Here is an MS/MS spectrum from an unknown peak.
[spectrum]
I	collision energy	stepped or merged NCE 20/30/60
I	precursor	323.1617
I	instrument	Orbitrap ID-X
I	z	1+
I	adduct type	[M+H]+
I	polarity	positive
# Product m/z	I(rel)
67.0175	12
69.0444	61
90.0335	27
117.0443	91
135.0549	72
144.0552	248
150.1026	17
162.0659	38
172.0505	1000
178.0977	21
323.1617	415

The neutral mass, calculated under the [M+H]+ assumption, is 323.1617 - 1.0073 = 322.1544 Da.
Entry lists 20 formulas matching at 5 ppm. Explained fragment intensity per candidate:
C17H18N6O +0.7 ppm, 100%
C14H19FN6O2 -2.9 ppm, 100%
C15H23N4O2P -4.5 ppm, 100%
Tie-break: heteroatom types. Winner C17H18N6O (+0.7 ppm, RDBE 12); runner-up C14H19FN6O2 needs more element kinds.
Interpreting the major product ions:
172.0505 C9H6N3O+, loss of C8H13N3
144.0552 C8H6N3+, loss of C9H13N3O
135.0549 C7H7N2O+, loss of C10H12N4
117.0443 C7H5N2+, loss of C10H14N4O
69.0444 C3H5N2+, loss of C14H14N4O
Substructure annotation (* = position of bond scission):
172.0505 *C(=O)c1ccc(-n2cccn2)nc1
144.0552 *c1ccc(-n2cccn2)nc1
We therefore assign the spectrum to n1ccc(C2CCCN(C(=O)c3ccc(-n4cccn4)nc3)C2)[nH]1, a compound of formula C17H18N6O.
